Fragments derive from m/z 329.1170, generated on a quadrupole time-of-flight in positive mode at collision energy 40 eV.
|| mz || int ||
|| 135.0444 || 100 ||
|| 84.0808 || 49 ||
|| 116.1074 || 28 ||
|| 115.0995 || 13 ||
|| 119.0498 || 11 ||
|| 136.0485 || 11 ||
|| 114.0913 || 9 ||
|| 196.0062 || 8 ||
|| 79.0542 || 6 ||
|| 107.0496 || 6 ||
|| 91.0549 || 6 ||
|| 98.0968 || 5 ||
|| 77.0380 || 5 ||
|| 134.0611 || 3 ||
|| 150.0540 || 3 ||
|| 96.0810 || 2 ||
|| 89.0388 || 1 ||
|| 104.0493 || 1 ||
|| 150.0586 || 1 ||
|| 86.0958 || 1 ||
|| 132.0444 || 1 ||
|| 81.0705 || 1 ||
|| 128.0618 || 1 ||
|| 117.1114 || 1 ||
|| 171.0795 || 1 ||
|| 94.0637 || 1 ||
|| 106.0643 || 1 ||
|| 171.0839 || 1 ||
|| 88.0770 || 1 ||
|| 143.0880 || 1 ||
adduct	[M+H]+
neutral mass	328.1093
candidate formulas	C9H19Cl2FN8 (+1.1 ppm), C14H20N2O5S (+1.3 ppm), C10H20N2O10 (-6.3 ppm), C16H18F2O5 (-7.6 ppm); 66 CHNOPSFCl formulas within 10 ppm
formula	C14H20N2O5S
precursor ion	C14H21N2O5S+
fragments	196.0062 C8H6NO3S+; 135.0444 C8H7O2+; 119.0498 C8H7O+; 116.1074 C6H14NO+; 115.0995 C6H13NO+; 114.0913 C6H12NO+; 84.0808 C5H10N+; 79.0542 C6H7+
rdbe	6
smiles	CC1(C)CN(S(=O)(=O)NCc2cccc(C(=O)O)c2)CCO1
